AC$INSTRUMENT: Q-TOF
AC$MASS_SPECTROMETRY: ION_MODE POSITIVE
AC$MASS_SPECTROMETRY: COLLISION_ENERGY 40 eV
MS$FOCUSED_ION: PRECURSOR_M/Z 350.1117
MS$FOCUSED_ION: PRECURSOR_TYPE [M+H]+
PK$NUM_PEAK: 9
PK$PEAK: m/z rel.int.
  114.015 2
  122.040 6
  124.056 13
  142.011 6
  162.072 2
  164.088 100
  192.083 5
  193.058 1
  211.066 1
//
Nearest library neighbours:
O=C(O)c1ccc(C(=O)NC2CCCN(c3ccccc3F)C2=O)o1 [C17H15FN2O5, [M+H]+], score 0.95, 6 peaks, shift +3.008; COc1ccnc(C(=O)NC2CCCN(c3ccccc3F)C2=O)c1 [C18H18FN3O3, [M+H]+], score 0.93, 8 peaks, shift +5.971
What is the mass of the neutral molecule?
349.1038
Which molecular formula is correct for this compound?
C17H14F3N3O2
Q: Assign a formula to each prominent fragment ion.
122.040 C7H5FN+
Identify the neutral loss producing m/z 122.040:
C10H10F2N2O2
Functional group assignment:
amide; lactam; benzene ring; pyridine; aryl fluoride
What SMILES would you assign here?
c1cccc(N2CCCC(NC(=O)c3ncc(F)cc3F)C2=O)c1F
